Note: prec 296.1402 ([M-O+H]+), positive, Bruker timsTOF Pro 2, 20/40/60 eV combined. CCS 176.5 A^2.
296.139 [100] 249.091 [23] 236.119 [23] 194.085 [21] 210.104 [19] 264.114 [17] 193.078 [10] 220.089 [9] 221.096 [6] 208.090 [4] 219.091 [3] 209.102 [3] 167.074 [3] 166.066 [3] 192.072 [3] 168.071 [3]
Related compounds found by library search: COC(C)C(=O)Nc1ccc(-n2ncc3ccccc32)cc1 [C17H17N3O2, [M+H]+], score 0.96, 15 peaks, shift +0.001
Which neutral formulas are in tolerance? C17H17N3O3 (+2.7 ppm), C16H22ClNO3 (-3.2 ppm), C9H21N5O5S (+4.8 ppm); 36 CHNOPSFCl formulas within 10 ppm
From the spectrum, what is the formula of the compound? C16H22ClNO3
Can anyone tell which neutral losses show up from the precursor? CH4O (methanol) to 264.114
Equivalents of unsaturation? 6
SMILES: COC1CC(CO)N(C(=O)c2ccc(C(C)C)c(Cl)c2)C1
